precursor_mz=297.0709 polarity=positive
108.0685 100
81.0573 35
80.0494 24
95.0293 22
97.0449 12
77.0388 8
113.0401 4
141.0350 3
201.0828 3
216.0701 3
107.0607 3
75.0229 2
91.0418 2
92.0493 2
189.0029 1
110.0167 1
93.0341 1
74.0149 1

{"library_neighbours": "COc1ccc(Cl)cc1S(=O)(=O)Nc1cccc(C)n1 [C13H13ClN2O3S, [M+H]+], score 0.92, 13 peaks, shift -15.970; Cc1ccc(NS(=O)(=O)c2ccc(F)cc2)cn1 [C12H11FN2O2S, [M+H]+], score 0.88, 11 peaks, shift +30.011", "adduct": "[M+H]+", "candidate_formulas": "C13H13FN2O3S (+1.8 ppm), C11H18FO4PS (-3.8 ppm), C7H14FN6O2PS (+5.3 ppm); 59 CHNOPSFCl formulas within 10 ppm", "formula": "C13H13FN2O3S", "groups": "methoxy; sulfonamide; benzene ring; pyridine; aryl fluoride", "smiles": "COc1ccc(F)cc1S(=O)(=O)Nc1cccc(C)n1", "instrument": "Bruker timsTOF Pro 2", "collision_energy": "40 eV", "ccs": "159.7"}
